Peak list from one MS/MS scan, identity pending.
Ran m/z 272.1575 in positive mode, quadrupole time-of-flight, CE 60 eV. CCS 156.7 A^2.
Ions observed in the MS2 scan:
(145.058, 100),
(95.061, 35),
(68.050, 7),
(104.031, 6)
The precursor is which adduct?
[M+H]+
Monoisotopic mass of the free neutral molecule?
271.1496
What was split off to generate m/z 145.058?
C7H13NO
Which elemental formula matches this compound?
C13H19F2N3O
Any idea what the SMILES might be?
Cn1cc(CNC2CC3OCCCC23)c(C(F)F)n1
